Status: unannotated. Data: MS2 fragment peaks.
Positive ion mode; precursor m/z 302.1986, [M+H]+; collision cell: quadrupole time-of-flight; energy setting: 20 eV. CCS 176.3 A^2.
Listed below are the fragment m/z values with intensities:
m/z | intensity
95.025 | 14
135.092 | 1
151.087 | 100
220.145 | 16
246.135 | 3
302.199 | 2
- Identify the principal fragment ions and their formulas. 220.145 C12H18N3O+; 151.087 C8H11N2O+; 95.025 C4H3N2O+
- What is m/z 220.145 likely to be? C12H18N3O+
- Anyone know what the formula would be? C16H23N5O
- Calculate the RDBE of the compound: 8
- Can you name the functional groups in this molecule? amide; pyrrolidine; pyrazole
- Propose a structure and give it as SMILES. Cn1cc(C2CCCN2C(=O)c2cnn(C(C)(C)C)c2)cn1
